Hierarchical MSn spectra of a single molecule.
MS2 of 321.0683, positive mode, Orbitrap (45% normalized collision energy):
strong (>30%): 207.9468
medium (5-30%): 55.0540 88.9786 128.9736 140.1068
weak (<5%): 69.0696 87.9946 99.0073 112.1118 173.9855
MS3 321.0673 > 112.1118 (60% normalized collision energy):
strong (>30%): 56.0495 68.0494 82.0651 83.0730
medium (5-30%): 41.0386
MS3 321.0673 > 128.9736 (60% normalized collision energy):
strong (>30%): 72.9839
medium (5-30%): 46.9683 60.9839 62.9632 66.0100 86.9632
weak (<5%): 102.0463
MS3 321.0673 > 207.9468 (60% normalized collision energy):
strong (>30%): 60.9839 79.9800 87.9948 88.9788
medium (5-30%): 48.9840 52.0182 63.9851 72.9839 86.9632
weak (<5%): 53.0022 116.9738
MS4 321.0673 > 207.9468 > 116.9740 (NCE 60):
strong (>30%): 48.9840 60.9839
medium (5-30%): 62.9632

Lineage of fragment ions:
C12H18ClN2O4S+ -(C5H4ClNO4S)-> C7H14N+
C12H18ClN2O4S+ -(C7H16N2O2S)-> C5H2ClO2+
C12H18ClN2O4S+ -(C7H15N)-> C5H3ClNO4S+
ADDUCT: [M+H]+
FORMULA: C12H17ClN2O4S
SMILES: CCC1CCCN(C(=O)c2cc(S(N)(=O)=O)oc2Cl)C1
